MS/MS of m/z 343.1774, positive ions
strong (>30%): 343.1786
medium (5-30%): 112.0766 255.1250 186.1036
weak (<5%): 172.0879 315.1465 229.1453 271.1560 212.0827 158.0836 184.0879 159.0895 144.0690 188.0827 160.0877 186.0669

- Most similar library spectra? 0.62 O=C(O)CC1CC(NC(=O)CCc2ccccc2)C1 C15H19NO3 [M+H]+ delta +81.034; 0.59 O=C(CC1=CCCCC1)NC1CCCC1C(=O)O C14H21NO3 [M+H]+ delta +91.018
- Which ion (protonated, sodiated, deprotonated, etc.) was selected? [M+H]+
- Possible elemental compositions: C18H22N4O3 (+2.7 ppm), C13H31ClN4S2 (+6.6 ppm), C17H26O7 (+6.6 ppm); 47 CHNOPSFCl formulas within 10 ppm
- What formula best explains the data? C18H22N4O3
- Which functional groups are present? ester; amide; pyridine; piperazine
- Structure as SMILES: C(=O)(OCC)c1cnc2nc(C)ccc2c1N1CCN(C(C)=O)CC1
- What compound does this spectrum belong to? ethyl 4-(4-acetylpiperazin-1-yl)-7-methyl-1,8-naphthyridine-3-carboxylate
- Which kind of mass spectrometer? Bruker timsTOF Pro 2
- CE: 20/40/60 eV combined
- CCS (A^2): 183.8
